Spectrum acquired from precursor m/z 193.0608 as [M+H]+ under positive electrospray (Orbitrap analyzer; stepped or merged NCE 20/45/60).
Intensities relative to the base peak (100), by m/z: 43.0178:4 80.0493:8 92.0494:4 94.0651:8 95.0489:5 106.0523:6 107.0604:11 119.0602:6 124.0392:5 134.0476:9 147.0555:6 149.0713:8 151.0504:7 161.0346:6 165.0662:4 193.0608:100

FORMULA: C9H8N2O3
SMILES: OC(=O)c1ccc2[nH]c(=O)n(C)c2c1
